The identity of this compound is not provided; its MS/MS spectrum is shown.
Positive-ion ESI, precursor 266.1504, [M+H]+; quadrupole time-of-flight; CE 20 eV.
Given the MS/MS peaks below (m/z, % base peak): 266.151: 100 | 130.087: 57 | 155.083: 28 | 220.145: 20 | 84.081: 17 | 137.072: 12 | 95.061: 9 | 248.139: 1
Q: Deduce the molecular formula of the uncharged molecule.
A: C13H19N3O3
Q: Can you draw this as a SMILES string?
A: Cn1nccc1CCC(=O)N1CCCCC1C(=O)O
